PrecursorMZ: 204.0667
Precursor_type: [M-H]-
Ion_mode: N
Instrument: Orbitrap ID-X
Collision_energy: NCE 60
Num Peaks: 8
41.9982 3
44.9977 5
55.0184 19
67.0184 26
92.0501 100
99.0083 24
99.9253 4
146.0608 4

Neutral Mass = 205.0739
Candidate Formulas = C11H11NO3 (+0.4 ppm), C9H13F2NS (+1.5 ppm), C6H12ClN5O (+4.6 ppm)
Formula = C11H11NO3
Fragments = 99.0083 C4H3O3-, 92.0501 C6H6N-, 67.0184 C4H3O-, 55.0184 C3H3O-, 44.9977 CHO2-
Groups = carboxylic acid, lactam, benzene ring
Smiles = O=C(O)C1CC(=O)N(c2ccccc2)C1
Name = 5-oxo-1-phenylpyrrolidine-3-carboxylic acid
